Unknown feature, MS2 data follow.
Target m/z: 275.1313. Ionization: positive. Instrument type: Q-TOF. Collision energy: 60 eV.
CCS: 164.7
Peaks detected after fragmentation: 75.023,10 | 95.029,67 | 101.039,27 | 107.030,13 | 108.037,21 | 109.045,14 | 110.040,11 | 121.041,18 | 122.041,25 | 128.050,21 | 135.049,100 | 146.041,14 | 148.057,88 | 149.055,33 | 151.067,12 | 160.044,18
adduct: [M+H]+
neutral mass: 274.1230
precursor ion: C14H16FN4O+
fragments: 160.044 C9H5FN2+, 146.041 C9H5FN+, 109.045 C7H6F+, 95.029 C6H4F+, 75.023 C6H3+
diagnostic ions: 109.045 = fluorobenzyl
formula: C14H15FN4O
rdbe: 9
groups: urea; benzene ring; pyrazole; aryl fluoride
smiles: N(C(=O)Nc1cc(C)n(-c2cccc(F)c2)n1)C1CC1
name: 3-cyclopropyl-1-[1-(3-fluorophenyl)-5-methyl-1H-pyrazol-3-yl]urea
